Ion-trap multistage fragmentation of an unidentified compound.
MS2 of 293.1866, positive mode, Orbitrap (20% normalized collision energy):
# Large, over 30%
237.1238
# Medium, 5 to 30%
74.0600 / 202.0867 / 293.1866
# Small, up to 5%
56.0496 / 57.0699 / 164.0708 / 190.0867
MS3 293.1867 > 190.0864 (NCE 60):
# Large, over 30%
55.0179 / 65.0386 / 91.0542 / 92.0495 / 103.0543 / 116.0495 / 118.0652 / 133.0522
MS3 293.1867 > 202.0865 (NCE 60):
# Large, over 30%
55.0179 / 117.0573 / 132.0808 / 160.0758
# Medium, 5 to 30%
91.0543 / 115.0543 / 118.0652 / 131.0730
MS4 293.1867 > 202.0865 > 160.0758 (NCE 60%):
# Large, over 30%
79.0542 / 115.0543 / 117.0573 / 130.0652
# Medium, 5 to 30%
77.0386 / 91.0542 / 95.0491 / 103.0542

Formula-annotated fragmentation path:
C16H25N2O3+ -(C5H13NO)-> C11H12NO2+
C16H25N2O3+ -(C4H13NO)-> C12H12NO2+ -(C2H2O)-> C10H10NO+
1. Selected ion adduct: [M+H]+
2. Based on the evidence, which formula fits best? C16H24N2O3
3. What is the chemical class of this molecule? Organoheterocyclic compounds > Quinolines and derivatives > Hydroquinolines
4. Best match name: Carteolol
5. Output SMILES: CC(C)(C)NCC(O)COc1cccc2c1CCC(=O)N2
